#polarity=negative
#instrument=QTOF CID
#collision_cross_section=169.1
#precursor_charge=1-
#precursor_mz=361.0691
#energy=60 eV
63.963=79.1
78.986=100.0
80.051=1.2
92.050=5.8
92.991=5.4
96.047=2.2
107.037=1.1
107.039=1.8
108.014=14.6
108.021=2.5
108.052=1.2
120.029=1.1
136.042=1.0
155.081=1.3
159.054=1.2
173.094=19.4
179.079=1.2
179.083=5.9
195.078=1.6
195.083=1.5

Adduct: [M-H]-
Formula: C11H17F3N2O6S
Name: 2-(N-{[4-(3,3,3-trifluoropropanoyl)morpholin-2-yl]methyl}methanesulfonamido)acetic acid
Smiles: C(C(=O)N1CCOC(CN(CC(=O)O)S(C)(=O)=O)C1)C(F)(F)F
